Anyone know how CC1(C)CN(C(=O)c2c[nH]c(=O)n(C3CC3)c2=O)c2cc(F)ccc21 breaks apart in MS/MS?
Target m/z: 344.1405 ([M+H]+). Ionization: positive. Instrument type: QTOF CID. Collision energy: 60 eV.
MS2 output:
68.9979:8 84.0451:11 96.0090:7 108.0450:6 111.0556:7[C5H7N2O+] 124.0567:100[C7H7FN+] 138.0722:8 166.1044:26[C10H13FN+]
